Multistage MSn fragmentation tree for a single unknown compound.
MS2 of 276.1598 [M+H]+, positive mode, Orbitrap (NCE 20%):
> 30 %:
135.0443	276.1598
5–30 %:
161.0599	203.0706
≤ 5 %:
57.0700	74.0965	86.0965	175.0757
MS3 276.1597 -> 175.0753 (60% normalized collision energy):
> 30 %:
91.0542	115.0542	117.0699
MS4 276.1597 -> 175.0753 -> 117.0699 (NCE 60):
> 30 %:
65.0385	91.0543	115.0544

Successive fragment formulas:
C16H22NO3+ -(C5H11NO)-> C11H11O2+ -(C2H2O2)-> C9H9+
FORMULA: C16H21NO3
CLASS: Organoheterocyclic compounds / Benzodioxoles
SMILES: CC(C)CNC(=O)CCC=Cc1ccc2c(c1)OCO2
